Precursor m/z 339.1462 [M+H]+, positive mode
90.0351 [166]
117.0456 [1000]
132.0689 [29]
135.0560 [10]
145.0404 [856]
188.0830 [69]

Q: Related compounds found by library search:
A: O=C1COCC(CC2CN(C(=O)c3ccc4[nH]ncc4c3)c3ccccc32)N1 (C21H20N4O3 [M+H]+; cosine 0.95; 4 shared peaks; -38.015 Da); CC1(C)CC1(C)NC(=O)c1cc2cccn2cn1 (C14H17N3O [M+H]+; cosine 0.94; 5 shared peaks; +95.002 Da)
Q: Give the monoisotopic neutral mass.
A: 338.1379
Q: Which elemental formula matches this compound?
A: C18H18N4O3
Q: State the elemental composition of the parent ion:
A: C18H19N4O3+
Q: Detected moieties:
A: amide; benzene ring; imidazole
Q: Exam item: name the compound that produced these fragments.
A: N-[2-(3-acetamidophenoxy)ethyl]-1H-1,3-benzodiazole-5-carboxamide
Q: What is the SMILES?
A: CC(=O)Nc1cccc(OCCNC(=O)c2ccc3[nH]cnc3c2)c1
Q: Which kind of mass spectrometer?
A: Bruker timsTOF Pro 2
Q: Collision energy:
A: 60 eV
Q: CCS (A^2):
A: 177.5
